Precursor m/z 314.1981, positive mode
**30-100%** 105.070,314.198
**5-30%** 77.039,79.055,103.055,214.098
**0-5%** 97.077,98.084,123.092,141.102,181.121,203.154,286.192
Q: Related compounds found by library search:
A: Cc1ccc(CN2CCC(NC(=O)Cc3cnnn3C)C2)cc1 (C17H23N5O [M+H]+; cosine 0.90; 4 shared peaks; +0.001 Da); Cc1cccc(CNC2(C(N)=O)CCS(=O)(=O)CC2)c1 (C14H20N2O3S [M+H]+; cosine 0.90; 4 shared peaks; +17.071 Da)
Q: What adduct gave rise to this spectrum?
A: [M+H]+
Q: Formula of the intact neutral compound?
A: C17H23N5O
Q: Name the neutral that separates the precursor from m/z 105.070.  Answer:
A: C9H15N5O
Q: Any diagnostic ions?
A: 77.039 = phenyl
Q: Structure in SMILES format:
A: Cc1ccccc1CN1CCCN(C(=O)Cn2ccnn2)CC1
Q: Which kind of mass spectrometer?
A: Bruker timsTOF Pro 2
Q: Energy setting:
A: stepped 20/40/60 eV
Q: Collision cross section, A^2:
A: 170.1
